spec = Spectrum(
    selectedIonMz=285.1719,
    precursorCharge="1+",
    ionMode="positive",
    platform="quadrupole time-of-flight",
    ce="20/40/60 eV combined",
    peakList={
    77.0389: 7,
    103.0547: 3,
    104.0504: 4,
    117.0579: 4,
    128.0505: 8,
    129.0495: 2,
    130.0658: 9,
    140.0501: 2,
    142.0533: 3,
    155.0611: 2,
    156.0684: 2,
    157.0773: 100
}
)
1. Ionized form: [M+H]+
2. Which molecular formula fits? C16H20N4O
3. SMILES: C(N)(=O)C1CCCCN1Cc1cnn(-c2ccccc2)c1
